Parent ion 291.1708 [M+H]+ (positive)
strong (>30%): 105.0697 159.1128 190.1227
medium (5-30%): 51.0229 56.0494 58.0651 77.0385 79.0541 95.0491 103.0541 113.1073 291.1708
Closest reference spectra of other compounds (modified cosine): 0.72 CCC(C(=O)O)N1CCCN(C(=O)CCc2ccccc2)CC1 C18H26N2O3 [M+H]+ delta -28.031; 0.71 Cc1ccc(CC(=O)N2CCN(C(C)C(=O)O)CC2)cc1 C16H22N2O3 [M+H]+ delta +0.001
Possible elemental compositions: C9H22N8OS (-0.7 ppm), C16H22N2O3 (+1.7 ppm), C14H27O4P (-4.0 ppm), C15H27ClO3 (-4.6 ppm); 7 CHNOPSFCl formulas within 5 ppm
Molecular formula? C16H22N2O3
Loss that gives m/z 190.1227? C4H7NO2
Unsaturation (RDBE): 7
Give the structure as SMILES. O=C(C(C)c1ccccc1)N1CCCN(CC(=O)O)CC1
MS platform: Orbitrap ID-X, MSn scans merged into one pseudo-MS2
Which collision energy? stepped or merged NCE 20/30/40/60
